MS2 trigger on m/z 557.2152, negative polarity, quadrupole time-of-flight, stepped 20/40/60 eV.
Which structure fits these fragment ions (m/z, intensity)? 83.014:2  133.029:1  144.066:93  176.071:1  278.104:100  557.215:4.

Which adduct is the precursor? [2M-H]-. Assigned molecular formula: C14H17NO5. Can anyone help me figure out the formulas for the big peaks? 278.104 C14H16NO5-; 144.066 C6H10NO3-. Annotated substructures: carboxylic acid; amide; phenol; benzene ring; morpholine. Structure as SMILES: O=C(O)CC1COCCN1C(=O)Cc1ccc(O)cc1.
